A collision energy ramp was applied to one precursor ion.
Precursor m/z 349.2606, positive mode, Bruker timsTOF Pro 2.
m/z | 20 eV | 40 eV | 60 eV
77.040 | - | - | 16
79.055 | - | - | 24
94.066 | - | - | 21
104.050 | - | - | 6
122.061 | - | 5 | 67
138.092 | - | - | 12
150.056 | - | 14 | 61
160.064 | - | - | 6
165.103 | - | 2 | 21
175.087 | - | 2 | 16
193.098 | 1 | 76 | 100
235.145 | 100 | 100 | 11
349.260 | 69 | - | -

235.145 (C13H19N2O2+) dominates at low energy and 193.098 (C10H13N2O2+) at high energy.
Q: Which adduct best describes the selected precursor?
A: [M+H]+
Q: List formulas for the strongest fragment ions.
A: 235.145 C13H19N2O2+, 193.098 C10H13N2O2+, 175.087 C10H11N2O+, 165.103 C9H13N2O+, 150.056 C8H8NO2+, 138.092 C8H12NO+, 122.061 C7H8NO+, 94.066 C6H8N+
Q: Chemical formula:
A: C19H32N4O2
Q: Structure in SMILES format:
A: CCCN(CCN1CCN(CC)CC1)C(=O)c1cc(CC)[nH]c(=O)c1
